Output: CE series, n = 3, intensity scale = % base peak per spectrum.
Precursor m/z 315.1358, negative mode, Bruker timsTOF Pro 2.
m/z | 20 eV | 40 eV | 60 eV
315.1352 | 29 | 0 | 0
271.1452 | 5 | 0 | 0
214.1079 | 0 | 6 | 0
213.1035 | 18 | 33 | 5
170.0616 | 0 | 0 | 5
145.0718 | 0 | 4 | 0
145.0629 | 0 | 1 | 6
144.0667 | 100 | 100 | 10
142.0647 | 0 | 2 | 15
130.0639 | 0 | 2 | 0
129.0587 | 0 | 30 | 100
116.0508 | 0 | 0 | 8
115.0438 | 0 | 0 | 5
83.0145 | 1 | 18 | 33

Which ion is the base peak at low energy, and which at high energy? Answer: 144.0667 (C6H10NO3-) and 129.0587 (C9H7N-), respectively.
Q: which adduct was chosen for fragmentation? [M-H]-. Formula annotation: C17H20N2O4. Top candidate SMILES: O=C(CCc1ccc2[nH]ccc2c1)N1CCOCC1CC(=O)O. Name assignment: 2-{4-[3-(1H-indol-5-yl)propanoyl]morpholin-3-yl}acetic acid.
